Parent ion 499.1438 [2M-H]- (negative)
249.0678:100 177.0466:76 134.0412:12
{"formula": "C12H11FN2O3", "precursor_ion": "C24H21F2N4O6-", "rdbe": "8", "smiles": "O=C(O)CCNC(=O)c1cc2c(F)cccc2[nH]1", "instrument": "Bruker timsTOF Pro 2", "collision_energy": "20/40/60 eV combined", "ccs": "204.1"}
